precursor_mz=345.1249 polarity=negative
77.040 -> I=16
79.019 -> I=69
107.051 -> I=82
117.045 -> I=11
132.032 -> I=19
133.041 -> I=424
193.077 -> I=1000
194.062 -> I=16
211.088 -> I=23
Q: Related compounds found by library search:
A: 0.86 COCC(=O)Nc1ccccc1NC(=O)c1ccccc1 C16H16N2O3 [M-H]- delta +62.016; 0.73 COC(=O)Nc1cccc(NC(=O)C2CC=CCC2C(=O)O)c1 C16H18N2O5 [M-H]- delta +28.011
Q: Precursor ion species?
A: [M-H]-
Q: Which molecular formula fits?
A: C21H18N2O3
Q: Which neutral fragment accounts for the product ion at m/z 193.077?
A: C8H8O3
Q: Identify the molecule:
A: N-(2-benzamidophenyl)-2-cyclopropylfuran-3-carboxamide
Q: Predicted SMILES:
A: c1(C(=O)Nc2ccccc2NC(=O)c2ccccc2)ccoc1C1CC1
Q: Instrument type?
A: Bruker timsTOF Pro 2
Q: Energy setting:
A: 60 eV
Q: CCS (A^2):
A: 185.6
